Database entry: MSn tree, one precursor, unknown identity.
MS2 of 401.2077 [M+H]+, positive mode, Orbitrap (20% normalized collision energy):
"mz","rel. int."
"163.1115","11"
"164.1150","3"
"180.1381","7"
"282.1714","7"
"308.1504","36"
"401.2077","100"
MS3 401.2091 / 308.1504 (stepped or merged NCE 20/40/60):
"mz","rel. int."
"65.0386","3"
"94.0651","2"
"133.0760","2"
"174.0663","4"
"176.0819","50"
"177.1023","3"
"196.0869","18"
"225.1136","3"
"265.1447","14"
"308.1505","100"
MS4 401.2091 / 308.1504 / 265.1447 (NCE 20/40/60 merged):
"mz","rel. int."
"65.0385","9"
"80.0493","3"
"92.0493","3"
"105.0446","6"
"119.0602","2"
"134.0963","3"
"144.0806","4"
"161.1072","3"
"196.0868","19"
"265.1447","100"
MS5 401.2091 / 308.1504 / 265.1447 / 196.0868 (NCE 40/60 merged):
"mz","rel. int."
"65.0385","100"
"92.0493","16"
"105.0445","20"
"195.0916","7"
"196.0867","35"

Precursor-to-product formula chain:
C23H25N6O+, minus C6H7N gives C17H18N5O+, minus CHNO gives C16H17N4+, minus C4H7N gives C12H10N3+
FORMULA: C23H24N6O
SMILES: O=C(Nc1ccccc1)N1CCC(Nc2nc(-c3cccnc3)nc3c2CCC3)C1
